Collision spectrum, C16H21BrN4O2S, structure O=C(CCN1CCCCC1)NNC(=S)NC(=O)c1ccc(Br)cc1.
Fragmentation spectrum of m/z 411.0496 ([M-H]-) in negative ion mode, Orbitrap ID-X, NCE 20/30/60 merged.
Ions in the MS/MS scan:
- > 30 %: 222.9504, 212.0849, 377.0605
- 5–30 %: 57.9750, 180.1134, 78.9182, 212.9660, 41.9980
- ≤ 5 %: 352.0651, 411.0475, 254.9215, 190.9268
